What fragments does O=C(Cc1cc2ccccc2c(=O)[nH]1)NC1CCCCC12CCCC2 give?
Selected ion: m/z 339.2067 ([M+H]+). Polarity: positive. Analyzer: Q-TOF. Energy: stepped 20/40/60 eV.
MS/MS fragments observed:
abundant (over 30%): 158.0608 [C10H8NO+],203.0821 [C11H11N2O2+],339.2073 [C21H27N2O2+]
less abundant (5 to 30%): 81.0706 [C6H9+],95.0860 [C7H11+],103.0548,131.0498,186.0562 [C11H8NO2+]
